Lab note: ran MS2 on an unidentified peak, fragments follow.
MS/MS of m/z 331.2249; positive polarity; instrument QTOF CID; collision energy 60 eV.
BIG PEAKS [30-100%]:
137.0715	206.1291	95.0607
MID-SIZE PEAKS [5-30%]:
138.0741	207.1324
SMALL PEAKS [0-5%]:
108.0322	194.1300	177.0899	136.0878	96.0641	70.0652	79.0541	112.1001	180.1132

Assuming [M+H]+, what neutral mass results? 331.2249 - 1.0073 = 330.2176 Da.
Of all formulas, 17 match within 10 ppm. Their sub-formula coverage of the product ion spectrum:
C14H27FN6O2 -1.0 ppm, 73%
C9H28ClFN10 +1.6 ppm, 70%
C17H26N6O +2.5 ppm, 91%
C15H31N4O2P -2.5 ppm, 73%
C14H30N6OS -7.7 ppm, 72%
Formula C17H26N6O matches the most product ion signal (+2.5 ppm, 8 rings plus double bonds).
How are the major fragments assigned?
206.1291 C11H16N3O+, loss of C6H11N3
194.1300 C10H16N3O+, loss of C7H11N3
137.0715 C7H9N2O+, loss of C10H18N4
95.0607 C5H7N2+, loss of C12H20N4O
Cleavage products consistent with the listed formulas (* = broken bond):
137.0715 *C(=O)c1cc(CCC)n[nH]1
95.0607 *Cc1nccn1C
Verdict: 1-[(1-methyl-1H-imidazol-2-yl)methyl]-4-(3-propyl-1H-pyrazole-5-carbonyl)-1,4-diazepane, formula C17H26N6O, SMILES CCCc1cc(C(=O)N2CCCN(Cc3nccn3C)CC2)[nH]n1.
